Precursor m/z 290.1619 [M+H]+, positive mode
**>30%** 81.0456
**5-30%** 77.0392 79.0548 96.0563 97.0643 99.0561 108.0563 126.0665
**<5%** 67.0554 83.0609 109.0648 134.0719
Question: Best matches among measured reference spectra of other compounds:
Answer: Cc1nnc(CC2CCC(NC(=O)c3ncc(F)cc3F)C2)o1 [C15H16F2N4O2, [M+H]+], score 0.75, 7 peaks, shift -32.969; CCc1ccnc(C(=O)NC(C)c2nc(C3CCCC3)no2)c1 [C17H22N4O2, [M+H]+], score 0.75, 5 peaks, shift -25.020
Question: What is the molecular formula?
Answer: C14H19N5O2
Question: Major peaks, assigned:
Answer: 108.0563 C5H6N3+; 96.0563 C4H6N3+; 81.0456 C4H5N2+
Question: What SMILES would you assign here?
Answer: Cc1nnc(CC2CCC(Nc3nccc(CO)n3)C2)o1
Question: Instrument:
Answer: Bruker timsTOF Pro 2
Question: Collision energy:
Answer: 60 eV
Question: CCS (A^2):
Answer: 166.4
